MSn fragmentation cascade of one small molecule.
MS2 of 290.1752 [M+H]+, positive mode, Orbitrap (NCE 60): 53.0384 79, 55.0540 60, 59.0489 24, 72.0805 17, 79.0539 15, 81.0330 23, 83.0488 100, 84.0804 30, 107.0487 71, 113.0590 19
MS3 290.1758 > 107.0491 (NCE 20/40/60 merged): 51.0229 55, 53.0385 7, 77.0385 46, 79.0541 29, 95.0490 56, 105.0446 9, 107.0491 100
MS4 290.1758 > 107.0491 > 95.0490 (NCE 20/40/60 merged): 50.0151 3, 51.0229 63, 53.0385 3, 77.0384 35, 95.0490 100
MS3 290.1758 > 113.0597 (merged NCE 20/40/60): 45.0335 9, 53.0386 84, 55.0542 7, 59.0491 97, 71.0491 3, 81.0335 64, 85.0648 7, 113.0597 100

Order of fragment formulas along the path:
C17H24NO3+ -(C10H17NO2)-> C7H7O+ -(C)-> C6H7O+
C17H24NO3+ -(C11H15NO)-> C6H9O2+
Give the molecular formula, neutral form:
C17H23NO3
Elucidated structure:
COC(=O)C1(CN2Cc3ccccc3OC(C)(C)C2)CC1
